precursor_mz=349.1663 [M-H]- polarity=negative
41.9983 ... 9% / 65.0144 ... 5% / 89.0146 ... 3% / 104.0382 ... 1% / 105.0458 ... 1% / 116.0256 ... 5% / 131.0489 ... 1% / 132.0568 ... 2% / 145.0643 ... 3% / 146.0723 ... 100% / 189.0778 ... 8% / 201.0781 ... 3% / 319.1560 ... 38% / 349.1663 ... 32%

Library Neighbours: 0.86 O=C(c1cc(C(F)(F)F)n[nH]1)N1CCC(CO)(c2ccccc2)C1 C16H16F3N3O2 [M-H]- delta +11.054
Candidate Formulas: C17H26ClF3N2 (-0.2 ppm), C20H22N4O2 (-2.0 ppm), C12H24ClFN8O (-2.8 ppm), C14H27ClF4N2O (-3.5 ppm), C14H28Cl2N6 (-4.8 ppm); 25 CHNOPSFCl formulas within 5 ppm
Formula: C20H22N4O2
Fragments: 319.1560 C19H19N4O-; 146.0723 C8H8N3-; 41.9983 CNO-
Groups: amide; alcohol; benzene ring; pyridine; pyrrolidine; pyrazole
Smiles: Cc1cc(C(=O)N2CCC(CO)(c3ccccc3)C2)c2c(C)[nH]nc2n1
Instrument: Orbitrap ID-X, MSn scans merged into one pseudo-MS2
Collision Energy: stepped or merged NCE 20/30/40/60
